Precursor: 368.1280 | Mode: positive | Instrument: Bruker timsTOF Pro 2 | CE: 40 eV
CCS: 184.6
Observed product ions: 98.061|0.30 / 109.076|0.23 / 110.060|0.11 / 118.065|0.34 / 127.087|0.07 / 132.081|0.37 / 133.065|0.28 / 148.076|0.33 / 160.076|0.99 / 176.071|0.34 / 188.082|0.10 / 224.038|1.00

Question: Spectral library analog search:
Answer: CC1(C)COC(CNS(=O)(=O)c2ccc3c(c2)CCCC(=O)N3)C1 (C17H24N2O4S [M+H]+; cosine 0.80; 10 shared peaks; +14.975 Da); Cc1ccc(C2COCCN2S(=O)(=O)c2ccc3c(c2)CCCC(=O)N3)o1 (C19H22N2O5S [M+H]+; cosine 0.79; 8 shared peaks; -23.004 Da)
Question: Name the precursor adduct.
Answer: [M+H]+
Question: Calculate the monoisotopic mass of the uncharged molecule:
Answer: 367.1202
Question: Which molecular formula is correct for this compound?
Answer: C16H21N3O5S
Question: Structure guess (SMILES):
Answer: NC(=O)C1(O)CCN(S(=O)(=O)c2ccc3c(c2)CCCC(=O)N3)CC1
